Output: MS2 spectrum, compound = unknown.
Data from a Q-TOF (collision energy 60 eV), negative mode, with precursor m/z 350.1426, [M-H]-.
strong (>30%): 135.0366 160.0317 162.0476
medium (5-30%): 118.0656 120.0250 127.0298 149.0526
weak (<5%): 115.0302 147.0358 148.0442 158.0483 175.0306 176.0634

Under [M-H]-, neutral M equals 350.1426 + 1.0073 = 351.1499 Da.
Taking C19H18FN5O from the 54 candidates at 10 ppm (+1.0 ppm error, RDBE 13).
Product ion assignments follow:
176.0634 C9H7FN3-, loss of C10H10N2O
162.0476 C8H5FN3-, loss of C11H12N2O
160.0317 C8H3FN3-, loss of C11H14N2O
149.0526 C8H6FN2-, loss of C11H11N3O
147.0358 C8H4FN2-, loss of C11H13N3O
127.0298 C8H3N2-, loss of C11H14FN3O
118.0656 C8H8N-, loss of C11H9FN4O
115.0302 C7H3N2-, loss of C12H14FN3O
Answer: C19H18FN5O, CN1C(=O)CC(CNc2ncnc3ccc(F)cc23)C1c1ccncc1
